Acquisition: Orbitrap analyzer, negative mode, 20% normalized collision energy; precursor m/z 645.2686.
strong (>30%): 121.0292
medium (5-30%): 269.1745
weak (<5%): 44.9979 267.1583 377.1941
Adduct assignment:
[M+HCOO]-
Formulas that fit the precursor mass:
C32H44F4O2S2 (-2.5 ppm), C25H39ClF2N10OS (+3.1 ppm), C36H40O8 (-3.2 ppm), C31H44Cl2F6 (-3.4 ppm); 283 CHNOPSFCl formulas within 5 ppm
Best-fit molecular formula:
C36H40O8
So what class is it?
Prenol lipids / Diterpenoids
Give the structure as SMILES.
c1(C(=O)OC2C(C)CC3(OC(C)=O)C(=O)C(C)C=CC(C)(C)C(=O)CC(OC(=O)c4ccccc4)C(C)=CC23)ccccc1
